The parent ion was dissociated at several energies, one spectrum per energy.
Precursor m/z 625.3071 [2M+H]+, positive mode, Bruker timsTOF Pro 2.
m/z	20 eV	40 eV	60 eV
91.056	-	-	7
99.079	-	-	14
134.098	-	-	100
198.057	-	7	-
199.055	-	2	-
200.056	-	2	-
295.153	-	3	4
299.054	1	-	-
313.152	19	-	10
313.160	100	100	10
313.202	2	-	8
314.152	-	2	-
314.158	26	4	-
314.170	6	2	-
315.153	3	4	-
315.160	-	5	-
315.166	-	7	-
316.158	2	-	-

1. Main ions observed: 134.098 C9H12N+; 99.079 C6H11O+
2. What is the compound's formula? C15H24N2O3S
3. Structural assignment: CC(NCc1ccc(S(=O)(=O)N(C)C)cc1)C1CCCO1
